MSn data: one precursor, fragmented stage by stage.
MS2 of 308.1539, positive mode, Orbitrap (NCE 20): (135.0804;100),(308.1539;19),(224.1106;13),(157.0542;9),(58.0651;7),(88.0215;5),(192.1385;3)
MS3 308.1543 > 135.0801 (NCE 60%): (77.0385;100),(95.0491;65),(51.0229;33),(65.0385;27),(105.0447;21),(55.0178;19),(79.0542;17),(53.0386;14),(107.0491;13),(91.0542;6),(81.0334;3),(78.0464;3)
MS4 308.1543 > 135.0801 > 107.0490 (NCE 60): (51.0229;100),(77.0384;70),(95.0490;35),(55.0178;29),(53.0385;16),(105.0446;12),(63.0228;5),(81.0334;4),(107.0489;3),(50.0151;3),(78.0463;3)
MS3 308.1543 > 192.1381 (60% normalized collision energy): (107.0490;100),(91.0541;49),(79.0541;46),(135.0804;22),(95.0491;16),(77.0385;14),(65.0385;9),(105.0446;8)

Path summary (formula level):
C14H22N5OS+ -(C5H11N5S)-> C9H11O+ -(C2H4)-> C7H7O+
C14H22N5OS+ -(C2H4N4S)-> C12H18NO+
Q: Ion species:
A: [M+H]+
Q: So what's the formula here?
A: C14H21N5OS
Q: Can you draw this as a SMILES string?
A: CCOc1cccc(CNCCCSc2nnnn2C)c1
